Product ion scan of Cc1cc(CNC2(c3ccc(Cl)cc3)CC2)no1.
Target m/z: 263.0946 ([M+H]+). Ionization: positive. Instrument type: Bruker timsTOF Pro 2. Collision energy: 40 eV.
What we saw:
Dominant (above 30% of base peak) | 115.055 116.062 125.016 166.043
Intermediate (5-30%) | 131.073 132.081 151.031 180.059
Minor (below 5%) | 89.039 96.044 130.066 138.012 144.081 145.089 149.016
